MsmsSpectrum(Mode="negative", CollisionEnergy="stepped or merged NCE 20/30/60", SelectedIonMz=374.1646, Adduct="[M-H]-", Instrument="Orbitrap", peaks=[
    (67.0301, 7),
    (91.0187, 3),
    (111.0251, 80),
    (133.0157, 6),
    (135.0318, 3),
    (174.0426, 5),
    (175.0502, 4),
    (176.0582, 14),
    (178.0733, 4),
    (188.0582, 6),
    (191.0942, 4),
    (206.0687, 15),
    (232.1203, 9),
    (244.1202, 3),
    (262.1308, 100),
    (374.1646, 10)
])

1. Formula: C18H22FN5O3
2. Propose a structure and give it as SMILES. CC(C)(C)n1ncc2c(=O)[nH]c(NCC(O)COc3ccc(F)cc3)nc21
